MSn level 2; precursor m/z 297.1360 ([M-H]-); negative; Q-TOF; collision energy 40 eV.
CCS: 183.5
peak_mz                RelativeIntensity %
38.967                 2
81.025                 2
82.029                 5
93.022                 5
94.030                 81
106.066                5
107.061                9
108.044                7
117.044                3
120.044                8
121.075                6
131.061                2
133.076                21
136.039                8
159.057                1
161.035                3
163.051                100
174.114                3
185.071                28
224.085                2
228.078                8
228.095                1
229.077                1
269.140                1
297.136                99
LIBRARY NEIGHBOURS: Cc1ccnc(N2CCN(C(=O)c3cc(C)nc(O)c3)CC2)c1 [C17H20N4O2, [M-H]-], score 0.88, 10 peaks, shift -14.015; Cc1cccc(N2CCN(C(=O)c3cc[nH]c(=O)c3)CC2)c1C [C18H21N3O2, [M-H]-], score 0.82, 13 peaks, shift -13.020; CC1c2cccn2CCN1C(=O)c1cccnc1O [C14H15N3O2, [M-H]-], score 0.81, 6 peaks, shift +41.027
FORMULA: C16H18N4O2
SMILES: Cc1ccnc(N2CCN(C(=O)c3cc[nH]c(=O)c3)CC2)c1
NAME: 4-[4-(4-methylpyridin-2-yl)piperazine-1-carbonyl]-1,2-dihydropyridin-2-one
